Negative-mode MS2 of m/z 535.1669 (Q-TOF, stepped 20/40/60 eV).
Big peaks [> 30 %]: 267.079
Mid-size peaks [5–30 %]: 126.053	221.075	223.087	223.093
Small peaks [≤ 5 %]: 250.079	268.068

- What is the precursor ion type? [2M-H]-
- Identify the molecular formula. C12H16N2O3S
- Identify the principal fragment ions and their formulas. 221.075 C11H13N2OS-
- Number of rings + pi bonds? 6
- What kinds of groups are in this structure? carboxylic acid; amide; tertiary amine; pyrrolidine; thiophene
- Best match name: 1-({[(thiophen-2-yl)methyl]carbamoyl}methyl)pyrrolidine-2-carboxylic acid
- Which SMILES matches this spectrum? O=C(CN1CCCC1C(=O)O)NCc1cccs1
